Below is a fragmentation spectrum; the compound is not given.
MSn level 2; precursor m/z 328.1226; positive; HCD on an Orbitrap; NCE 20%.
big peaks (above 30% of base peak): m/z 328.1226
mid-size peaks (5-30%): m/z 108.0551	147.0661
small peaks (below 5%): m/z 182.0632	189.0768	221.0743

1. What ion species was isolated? [M+H]+
2. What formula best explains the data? C16H17N5OS
3. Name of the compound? 3-({IMIDAZO[1,2-A]PYRAZIN-3-YL}AMINO)-N-[4-(METHYLSULFANYL)PHENYL]PROPANAMIDE
4. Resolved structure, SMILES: CSc1ccc(NC(=O)CCNc2cnc3cnccn23)cc1
